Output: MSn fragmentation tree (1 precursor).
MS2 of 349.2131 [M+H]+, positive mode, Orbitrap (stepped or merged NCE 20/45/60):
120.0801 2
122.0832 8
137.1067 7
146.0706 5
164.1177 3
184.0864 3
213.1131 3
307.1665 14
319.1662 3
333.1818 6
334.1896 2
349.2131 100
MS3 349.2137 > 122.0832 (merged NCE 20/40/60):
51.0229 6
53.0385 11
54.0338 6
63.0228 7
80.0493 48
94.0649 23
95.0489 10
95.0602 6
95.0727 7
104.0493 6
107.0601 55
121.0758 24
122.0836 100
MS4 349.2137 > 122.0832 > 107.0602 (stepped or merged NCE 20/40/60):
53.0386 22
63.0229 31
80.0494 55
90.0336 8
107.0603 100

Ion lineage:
C20H25N6+ -(C13H15N4)-> C7H10N2+ -(CH3)-> C6H7N2+
Give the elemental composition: C20H24N6. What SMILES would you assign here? CC(C)(C)c1ccc(N2CC3CN(c4ccc(C#N)nc4)CC3C2)nn1.
